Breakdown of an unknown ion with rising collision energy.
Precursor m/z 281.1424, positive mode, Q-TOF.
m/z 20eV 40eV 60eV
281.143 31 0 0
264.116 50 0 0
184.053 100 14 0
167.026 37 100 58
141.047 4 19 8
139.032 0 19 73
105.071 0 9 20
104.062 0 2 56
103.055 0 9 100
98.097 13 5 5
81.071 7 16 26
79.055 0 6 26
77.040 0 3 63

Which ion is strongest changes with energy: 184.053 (C9H11ClNO+) at the low end, 103.055 (C8H7+) at the high end.
{"adduct": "[M+H]+", "fragments": "264.116 C15H19ClNO+; 184.053 C9H11ClNO+; 167.026 C9H8ClO+; 141.047 C8H10Cl+; 139.032 C8H8Cl+; 105.071 C8H9+; 104.062 C8H8+; 103.055 C8H7+", "formula": "C15H21ClN2O", "name": "N-[3-(aminomethyl)cyclopentyl]-2-chloro-4,5-dimethylbenzamide", "smiles": "Cc1cc(Cl)c(C(=O)NC2CCC(CN)C2)cc1C"}
